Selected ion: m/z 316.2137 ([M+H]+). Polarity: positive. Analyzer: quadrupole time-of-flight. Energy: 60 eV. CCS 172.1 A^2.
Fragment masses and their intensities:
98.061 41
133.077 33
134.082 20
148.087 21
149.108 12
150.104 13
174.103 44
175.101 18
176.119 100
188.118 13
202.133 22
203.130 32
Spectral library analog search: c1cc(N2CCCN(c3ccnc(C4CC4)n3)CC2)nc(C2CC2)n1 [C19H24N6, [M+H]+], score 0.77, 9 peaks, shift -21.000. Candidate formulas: C17H25N5O (+1.6 ppm), C14H26FN5O2 (-2.0 ppm), C12H25F4N5 (+5.8 ppm), C14H29N5OS (-9.1 ppm); 10 CHNOPSFCl formulas within 10 ppm. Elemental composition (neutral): C17H25N5O. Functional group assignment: urea; piperazine; pyrrolidine; pyrimidine. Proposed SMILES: O=C(N1CCCC1)N1CCN(c2ncc3c(n2)CCCC3)CC1.
